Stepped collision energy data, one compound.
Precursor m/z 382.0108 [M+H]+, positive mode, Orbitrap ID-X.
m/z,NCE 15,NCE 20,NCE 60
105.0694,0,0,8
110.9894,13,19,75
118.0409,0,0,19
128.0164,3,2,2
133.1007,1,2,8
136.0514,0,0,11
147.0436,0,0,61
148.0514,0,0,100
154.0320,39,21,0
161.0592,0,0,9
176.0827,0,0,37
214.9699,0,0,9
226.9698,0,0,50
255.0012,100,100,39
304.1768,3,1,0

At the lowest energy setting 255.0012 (C11H12BrO2+) is the base peak; at the highest, 148.0514 (C9H8O2+) is.
FRAGMENTS: 255.0012 C11H12BrO2+; 226.9698 C9H8BrO2+; 176.0827 C11H12O2+; 154.0320 C7H8NOS+; 148.0514 C9H8O2+; 147.0436 C9H7O2+; 118.0409 C8H6O+; 110.9894 C5H3OS+
FORMULA: C16H16BrNO3S
SMILES: CC(NC(=O)c1cccs1)c1cc2c(cc1Br)OCCCO2
